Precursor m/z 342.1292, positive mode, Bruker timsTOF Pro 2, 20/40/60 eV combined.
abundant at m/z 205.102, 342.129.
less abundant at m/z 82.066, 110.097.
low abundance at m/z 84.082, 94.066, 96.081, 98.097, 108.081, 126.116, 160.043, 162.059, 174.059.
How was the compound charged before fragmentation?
[M+H]+
Which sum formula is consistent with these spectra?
C15H20FN3O3S
What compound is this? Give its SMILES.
CS(=O)(=O)NCC1CCN(Cc2nc3ccc(F)cc3o2)CC1
